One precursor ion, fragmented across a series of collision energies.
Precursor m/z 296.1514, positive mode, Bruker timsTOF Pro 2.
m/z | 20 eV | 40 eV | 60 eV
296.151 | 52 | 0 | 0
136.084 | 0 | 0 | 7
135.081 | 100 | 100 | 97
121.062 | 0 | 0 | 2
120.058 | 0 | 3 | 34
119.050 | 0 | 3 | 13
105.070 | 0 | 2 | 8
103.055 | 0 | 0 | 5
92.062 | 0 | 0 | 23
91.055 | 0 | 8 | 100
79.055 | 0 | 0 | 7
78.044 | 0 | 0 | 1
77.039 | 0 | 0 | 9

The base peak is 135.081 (C9H11O+) when the collision energy is low and 91.055 (C7H7+) when it is high.
What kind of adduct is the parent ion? [M+H]+
Which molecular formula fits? C16H17N5O
Structure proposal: COc1ccc(CNc2ncnc3nc(N)ccc23)cc1C
